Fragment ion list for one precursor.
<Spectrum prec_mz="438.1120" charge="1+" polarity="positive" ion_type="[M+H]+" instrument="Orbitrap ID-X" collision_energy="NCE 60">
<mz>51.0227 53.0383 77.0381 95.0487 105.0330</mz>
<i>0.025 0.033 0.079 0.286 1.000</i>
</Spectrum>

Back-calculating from [M+H]+, 438.1120 - 1.0073 yields a neutral mass of 437.1047 Da.
Mass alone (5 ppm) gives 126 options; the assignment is C22H19N3O5S, error +0.4 ppm, RDBE 15.
Proposed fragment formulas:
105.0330 C7H5O+, loss of C15H15N3O4S; benzoyl
77.0381 C6H5+, loss of C16H15N3O5S; phenyl
For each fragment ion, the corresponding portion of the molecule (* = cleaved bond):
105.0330 *C(=O)c1ccccc1
77.0381 *c1ccccc1
Candidate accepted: COc1cc(NC2=NS(=O)(=O)c3ccccc32)c(OC)cc1NC(=O)c1ccccc1, C22H19N3O5S.
